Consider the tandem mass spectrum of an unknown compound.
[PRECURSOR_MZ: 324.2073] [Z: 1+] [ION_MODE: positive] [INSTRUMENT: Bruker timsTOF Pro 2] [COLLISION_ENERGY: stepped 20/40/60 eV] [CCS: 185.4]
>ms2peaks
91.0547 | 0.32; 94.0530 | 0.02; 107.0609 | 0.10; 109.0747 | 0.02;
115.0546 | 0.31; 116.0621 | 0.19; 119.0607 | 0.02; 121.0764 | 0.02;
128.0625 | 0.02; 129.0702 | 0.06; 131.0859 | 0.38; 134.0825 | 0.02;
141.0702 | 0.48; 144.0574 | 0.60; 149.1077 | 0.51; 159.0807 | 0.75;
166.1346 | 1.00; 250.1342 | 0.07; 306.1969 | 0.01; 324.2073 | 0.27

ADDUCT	[M+H]+
NEUTRAL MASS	323.1998
FORMULA	C20H25N3O
RDBE	10
SMILES	CC1C(C(=O)NC(c2ncccn2)C(C)(C)C)C1c1ccccc1
NAME	N-[2,2-dimethyl-1-(pyrimidin-2-yl)propyl]-2-methyl-3-phenylcyclopropane-1-carboxamide
